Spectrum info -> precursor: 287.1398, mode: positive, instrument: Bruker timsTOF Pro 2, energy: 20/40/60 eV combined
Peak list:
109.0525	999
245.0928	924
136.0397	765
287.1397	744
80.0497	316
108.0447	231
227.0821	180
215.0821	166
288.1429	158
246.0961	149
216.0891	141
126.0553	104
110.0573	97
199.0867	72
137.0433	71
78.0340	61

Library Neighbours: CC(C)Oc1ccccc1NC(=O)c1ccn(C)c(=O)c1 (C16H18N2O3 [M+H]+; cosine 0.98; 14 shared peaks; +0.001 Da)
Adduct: [M+H-H2O]+
Neutral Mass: 304.1423
Candidate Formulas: C16H20N2O4 (+2.6 ppm), C19H19F3 (-2.6 ppm), C14H22F2N2OS (+3.3 ppm), C12H24F3O3P (+5.2 ppm), C16H23ClF2O (+8.3 ppm); 29 CHNOPSFCl formulas within 10 ppm
Formula: C16H20N2O4
Precursor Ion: C16H19N2O3+
Fragments: 245.0928 C13H13N2O3+, 136.0397 C7H6NO2+, 109.0525 C6H7NO+, 108.0447 C6H6NO+, 80.0497 C5H6N+
Rdbe: 8
Smiles: C=CC(C)(CCOC)C(=O)Nc1ccc2c(c1)OCC(=O)N2
